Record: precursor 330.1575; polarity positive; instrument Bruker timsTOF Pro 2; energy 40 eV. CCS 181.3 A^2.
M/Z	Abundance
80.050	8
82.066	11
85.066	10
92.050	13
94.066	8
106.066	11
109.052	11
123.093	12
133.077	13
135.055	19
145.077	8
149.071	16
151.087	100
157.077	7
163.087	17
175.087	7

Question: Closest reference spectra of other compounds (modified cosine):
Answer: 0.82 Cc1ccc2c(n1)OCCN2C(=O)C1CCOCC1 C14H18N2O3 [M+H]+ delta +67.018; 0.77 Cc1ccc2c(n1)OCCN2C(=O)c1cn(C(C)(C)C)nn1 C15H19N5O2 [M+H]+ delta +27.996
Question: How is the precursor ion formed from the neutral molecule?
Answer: [M+H]+
Question: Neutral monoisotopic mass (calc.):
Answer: 329.1488
Question: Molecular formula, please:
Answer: C16H19N5O3
Question: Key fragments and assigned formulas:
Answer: 163.087 C9H11N2O+, 151.087 C8H11N2O+, 149.071 C8H9N2O+, 135.055 C7H7N2O+, 92.050 C6H6N+
Question: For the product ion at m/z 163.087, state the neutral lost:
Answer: C7H9N3O2
Question: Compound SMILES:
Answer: n1cc(C)cc2c1OCCN2C(=O)c1cn(CC2(C)COC2)nn1
